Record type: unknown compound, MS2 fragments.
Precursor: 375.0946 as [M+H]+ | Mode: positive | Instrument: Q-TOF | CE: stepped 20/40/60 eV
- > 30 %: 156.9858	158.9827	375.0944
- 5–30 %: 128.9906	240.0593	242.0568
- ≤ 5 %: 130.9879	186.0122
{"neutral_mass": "374.0867", "precursor_ion": "C16H21ClFN2O3S+", "formula": "C16H20ClFN2O3S", "smiles": "O=C(c1ccc(F)cc1Cl)N1CCC(N2CCS(=O)(=O)CC2)CC1", "name": "4-[1-(2-chloro-4-fluorobenzoyl)piperidin-4-yl]-1lambda6-thiomorpholine-1,1-dione"}
